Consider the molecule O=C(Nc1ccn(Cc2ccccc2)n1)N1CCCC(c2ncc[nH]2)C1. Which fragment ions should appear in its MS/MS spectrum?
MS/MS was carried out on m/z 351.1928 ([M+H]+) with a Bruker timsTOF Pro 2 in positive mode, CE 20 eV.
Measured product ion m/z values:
91.055:5 152.119:100 174.103:3 178.098:4 200.083:29 351.193:15
